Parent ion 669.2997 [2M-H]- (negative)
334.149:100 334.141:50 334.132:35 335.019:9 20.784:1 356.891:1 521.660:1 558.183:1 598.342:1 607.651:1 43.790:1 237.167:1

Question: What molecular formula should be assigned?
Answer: C18H22FNO4
Question: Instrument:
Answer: Bruker timsTOF Pro 2
Question: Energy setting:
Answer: 60 eV
Question: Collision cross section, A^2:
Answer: 247.8
